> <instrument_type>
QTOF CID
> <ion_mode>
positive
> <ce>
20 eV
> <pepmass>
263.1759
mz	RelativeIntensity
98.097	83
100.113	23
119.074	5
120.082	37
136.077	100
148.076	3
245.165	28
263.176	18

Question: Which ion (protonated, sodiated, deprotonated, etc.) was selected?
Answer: [M+H]+
Question: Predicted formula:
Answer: C15H22N2O2
Question: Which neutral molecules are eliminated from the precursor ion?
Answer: H2O (water) to 245.165
Question: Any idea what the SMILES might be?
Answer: O=C(CNc1cccc(CO)c1)N1CCCCCC1
